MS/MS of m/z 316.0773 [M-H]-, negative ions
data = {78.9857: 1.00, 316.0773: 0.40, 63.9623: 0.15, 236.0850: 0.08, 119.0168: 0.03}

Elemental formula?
C14H20ClNO3S
Double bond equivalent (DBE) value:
5
Structure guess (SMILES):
CCC(CC)(CNC(=O)c1cccc(Cl)c1)S(C)(=O)=O
Instrument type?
Bruker timsTOF Pro 2
Collision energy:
stepped 20/40/60 eV
Collision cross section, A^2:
172.2
